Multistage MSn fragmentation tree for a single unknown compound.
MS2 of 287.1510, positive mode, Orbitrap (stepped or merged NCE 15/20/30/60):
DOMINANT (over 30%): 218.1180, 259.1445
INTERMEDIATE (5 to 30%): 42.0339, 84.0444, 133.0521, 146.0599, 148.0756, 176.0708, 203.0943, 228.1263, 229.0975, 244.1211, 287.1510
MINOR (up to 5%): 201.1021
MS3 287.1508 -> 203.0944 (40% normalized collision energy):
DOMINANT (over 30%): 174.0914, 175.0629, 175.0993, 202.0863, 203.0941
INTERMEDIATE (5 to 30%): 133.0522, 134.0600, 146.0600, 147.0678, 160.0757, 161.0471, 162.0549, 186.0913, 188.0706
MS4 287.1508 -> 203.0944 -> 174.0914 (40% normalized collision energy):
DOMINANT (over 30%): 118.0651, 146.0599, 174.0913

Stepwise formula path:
C15H19N4O2+ -(C3H6N3)-> C12H13NO2+ -(CHO)-> C11H12NO+
Precursor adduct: [M+H]+. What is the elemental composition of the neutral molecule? C15H18N4O2. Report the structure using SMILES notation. COc1ccc2c(c1)CCCCN2C(=O)c1cn(C)nn1.
